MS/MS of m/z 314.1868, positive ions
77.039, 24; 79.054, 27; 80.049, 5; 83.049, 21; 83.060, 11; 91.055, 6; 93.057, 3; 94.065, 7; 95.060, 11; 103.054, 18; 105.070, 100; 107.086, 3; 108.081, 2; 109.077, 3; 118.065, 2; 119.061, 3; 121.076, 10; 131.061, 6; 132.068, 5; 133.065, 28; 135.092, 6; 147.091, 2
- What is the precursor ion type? [M+H]+
- Possible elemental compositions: C9H25FN7O2P (+1.2 ppm), C18H23N3O2 (+1.6 ppm), C13H29FNO4P (-7.3 ppm), C11H28N3O5P (+9.2 ppm); 26 CHNOPSFCl formulas within 10 ppm
- Formula: C18H23N3O2
- What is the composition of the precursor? C18H24N3O2+
- Assign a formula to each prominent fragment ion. 133.065 C9H9O+, 105.070 C8H9+, 77.039 C6H5+
- Which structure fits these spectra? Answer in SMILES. Cc1cccc(C)c1C(=O)NC1CCOC(c2ccnn2C)C1
- Instrument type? Bruker timsTOF Pro 2
- Energy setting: 60 eV
- Collision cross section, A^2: 184.9
